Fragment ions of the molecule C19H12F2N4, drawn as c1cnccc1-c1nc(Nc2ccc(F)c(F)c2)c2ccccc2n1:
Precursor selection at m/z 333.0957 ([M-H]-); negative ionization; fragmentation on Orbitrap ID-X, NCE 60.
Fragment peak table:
strong (>30%): 331.079 221.083 254.053 333.095 293.083 229.058
medium (5-30%): 117.046 313.089 142.041 311.073 286.078 306.084
weak (<5%): 202.047 227.042 194.072 209.052
